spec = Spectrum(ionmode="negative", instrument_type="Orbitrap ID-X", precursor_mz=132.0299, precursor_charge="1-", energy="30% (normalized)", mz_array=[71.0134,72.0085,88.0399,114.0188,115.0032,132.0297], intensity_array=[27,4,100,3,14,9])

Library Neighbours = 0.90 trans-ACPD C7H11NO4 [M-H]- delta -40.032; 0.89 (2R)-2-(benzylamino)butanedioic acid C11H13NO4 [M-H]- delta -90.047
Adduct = [M-H]-
Candidate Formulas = C4H7NO4 (-2.5 ppm)
Formula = C4H7NO4
Fragments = 115.0032 C4H3O4-, 88.0399 C3H6NO2-, 71.0134 C3H3O2-
Class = Amino acids, peptides, and analogues
Np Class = Amino acids and Peptides > Small peptides > Aminoacids
Smiles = NC(CC(=O)O)C(=O)O
